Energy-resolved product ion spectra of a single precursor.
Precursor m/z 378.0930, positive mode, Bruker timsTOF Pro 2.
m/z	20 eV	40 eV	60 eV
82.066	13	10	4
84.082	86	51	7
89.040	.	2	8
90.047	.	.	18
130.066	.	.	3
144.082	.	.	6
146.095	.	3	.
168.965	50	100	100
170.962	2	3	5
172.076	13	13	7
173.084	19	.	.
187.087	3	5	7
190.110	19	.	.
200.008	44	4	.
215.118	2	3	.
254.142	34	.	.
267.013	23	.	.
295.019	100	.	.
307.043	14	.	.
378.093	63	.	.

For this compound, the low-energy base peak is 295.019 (C11H12BrN4O+) and the high-energy base peak is 168.965 (C7H6Br+).
Identify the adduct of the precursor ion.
[M+H]+
What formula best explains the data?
C16H20BrN5O
Structure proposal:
CN(Cc1ccccc1Br)C(=O)c1cn(C2CCNCC2)nn1
Putative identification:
N-[(2-bromophenyl)methyl]-N-methyl-1-(piperidin-4-yl)-1H-1,2,3-triazole-4-carboxamide
